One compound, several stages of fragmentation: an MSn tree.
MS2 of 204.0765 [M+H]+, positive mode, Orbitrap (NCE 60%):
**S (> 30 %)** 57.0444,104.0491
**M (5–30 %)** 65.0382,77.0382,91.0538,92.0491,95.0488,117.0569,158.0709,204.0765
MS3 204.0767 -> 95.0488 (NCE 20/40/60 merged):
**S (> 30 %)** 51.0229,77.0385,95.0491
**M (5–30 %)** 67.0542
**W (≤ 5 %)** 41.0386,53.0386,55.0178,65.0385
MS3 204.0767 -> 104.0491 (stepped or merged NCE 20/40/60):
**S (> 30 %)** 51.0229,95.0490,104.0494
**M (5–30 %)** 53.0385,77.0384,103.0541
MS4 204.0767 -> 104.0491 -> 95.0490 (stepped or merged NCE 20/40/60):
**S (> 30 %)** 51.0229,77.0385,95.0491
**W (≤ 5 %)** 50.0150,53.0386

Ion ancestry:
C10H10N3O2+ -(C4H3N3O)-> C6H7O+
- Which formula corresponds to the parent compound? C10H9N3O2
- What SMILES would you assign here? Cn1ncnc1-c1ccc(C(=O)O)cc1
